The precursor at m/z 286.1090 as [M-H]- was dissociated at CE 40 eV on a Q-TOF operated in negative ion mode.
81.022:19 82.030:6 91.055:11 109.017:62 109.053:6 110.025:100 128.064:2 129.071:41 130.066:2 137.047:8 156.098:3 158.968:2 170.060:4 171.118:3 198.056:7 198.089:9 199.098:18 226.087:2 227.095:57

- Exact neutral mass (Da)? 287.1158
- Which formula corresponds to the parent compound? C16H17NO4
- Assign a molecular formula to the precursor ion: C16H16NO4-
- Predicted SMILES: Cc1cccc(C(C)(C)NC(=O)c2cc(C(=O)O)co2)c1
